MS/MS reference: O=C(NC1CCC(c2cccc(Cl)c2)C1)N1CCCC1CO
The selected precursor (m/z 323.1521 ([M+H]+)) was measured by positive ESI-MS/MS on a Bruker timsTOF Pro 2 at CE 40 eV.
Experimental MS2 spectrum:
67.054  4
82.065  2
84.081  47
85.065  6
102.092  100
125.016  7
